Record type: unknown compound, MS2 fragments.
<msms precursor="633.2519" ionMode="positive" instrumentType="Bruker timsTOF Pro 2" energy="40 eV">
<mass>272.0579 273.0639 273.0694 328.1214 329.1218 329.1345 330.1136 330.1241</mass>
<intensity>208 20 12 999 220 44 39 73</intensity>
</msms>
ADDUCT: [2M+Na]+
FORMULA: C14H19N5OS
SMILES: Cc1c(C(=O)Nc2nnc(C3CC3)s2)cnn1C(C)(C)C
NAME: 1-tert-butyl-N-(5-cyclopropyl-1,3,4-thiadiazol-2-yl)-5-methyl-1H-pyrazole-4-carboxamide
